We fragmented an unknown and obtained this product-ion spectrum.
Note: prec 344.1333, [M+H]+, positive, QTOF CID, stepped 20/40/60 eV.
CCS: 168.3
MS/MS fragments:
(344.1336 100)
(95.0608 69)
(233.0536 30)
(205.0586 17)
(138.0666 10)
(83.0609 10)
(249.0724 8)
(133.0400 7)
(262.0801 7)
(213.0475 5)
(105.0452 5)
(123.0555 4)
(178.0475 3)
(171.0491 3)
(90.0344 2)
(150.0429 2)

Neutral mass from [M+H]+: 344.1333 - 1.0073 = 343.1260 Da.
Formula: C14H16F3N5O2, +1.2 ppm, RDBE 8 (one of 60 candidates at 10 ppm).
Candidate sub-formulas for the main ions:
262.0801 C10H11F3N3O2+, loss of C4H6N2
233.0536 C9H8F3N2O2+, loss of C5H9N3
213.0475 C9H7F2N2O2+, loss of C5H10FN3
205.0586 C8H8F3N2O+, loss of C6H9N3O
138.0666 C6H8N3O+, loss of C8H9F3N2O
133.0400 C7H5N2O+, loss of C7H12F3N3O
105.0452 C6H5N2+, loss of C8H12F3N3O2
95.0608 C5H7N2+, loss of C9H10F3N3O2
83.0609 C4H7N2+, loss of C10H10F3N3O2
Rough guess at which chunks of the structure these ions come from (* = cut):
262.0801 *CNC(=O)NCc1ccnc(OCC(F)(F)F)c1
233.0536 *C(=O)NCc1ccnc(OCC(F)(F)F)c1
205.0586 *NCc1ccnc(OCC(F)(F)F)c1
138.0666 *C(=O)NCc1cnn(C)c1
Spectrum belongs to 3-[(1-methyl-1H-pyrazol-4-yl)methyl]-1-{[2-(2,2,2-trifluoroethoxy)pyridin-4-yl]methyl}urea (C14H16F3N5O2); structure given as Cn1cc(CNC(=O)NCc2ccnc(OCC(F)(F)F)c2)cn1.
